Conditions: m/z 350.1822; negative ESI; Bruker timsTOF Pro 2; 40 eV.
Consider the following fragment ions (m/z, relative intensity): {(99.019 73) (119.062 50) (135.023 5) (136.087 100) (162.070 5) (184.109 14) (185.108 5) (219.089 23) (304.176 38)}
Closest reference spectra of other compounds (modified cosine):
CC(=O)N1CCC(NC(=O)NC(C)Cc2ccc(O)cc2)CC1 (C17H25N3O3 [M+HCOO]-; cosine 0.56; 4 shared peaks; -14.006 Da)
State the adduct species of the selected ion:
[M+HCOO]-
MONOISOTOPIC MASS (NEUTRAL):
305.1852
Formula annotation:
C15H23N5O2
Losses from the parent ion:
CH2O2 (formic acid from the adduct) to 304.176
Functional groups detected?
amide, urea, piperidine, imidazole
What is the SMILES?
O=C(NCC(=O)N1CCCCC1)NC1CCc2[nH]cnc2C1
